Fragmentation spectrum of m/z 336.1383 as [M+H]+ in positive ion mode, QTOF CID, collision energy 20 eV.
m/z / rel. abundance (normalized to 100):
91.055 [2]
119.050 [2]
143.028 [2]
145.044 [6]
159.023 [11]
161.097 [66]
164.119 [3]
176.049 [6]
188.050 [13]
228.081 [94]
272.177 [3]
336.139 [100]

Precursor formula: C16H22N3O3S+. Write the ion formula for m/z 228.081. C9H14N3O2S+. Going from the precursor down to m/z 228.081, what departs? C7H8O. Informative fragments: 91.055 = benzyl/tropylium. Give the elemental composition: C16H21N3O3S. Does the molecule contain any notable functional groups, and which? methoxy, sulfonamide, benzene ring, pyrrolidine, imidazole. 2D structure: COc1ccccc1C1CCCN1S(=O)(=O)c1cn(C)c(C)n1.
